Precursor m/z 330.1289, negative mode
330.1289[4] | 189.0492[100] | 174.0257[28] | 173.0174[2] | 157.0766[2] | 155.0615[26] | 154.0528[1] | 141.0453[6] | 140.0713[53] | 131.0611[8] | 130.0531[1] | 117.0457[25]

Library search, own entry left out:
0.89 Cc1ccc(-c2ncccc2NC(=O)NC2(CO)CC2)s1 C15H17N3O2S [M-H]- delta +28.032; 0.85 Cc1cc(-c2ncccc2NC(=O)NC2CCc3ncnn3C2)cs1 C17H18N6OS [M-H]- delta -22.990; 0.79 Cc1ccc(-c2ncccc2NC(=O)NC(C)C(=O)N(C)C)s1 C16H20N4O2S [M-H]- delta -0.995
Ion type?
[M-H]-
MolecularFormula:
C17H21N3O2S
Canonical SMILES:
c1(-c2csc(C)c2)ncccc1NC(=O)NC1(CO)CCCC1
Instrument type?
Bruker timsTOF Pro 2
Collision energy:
20/40/60 eV combined
CCS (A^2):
184.0
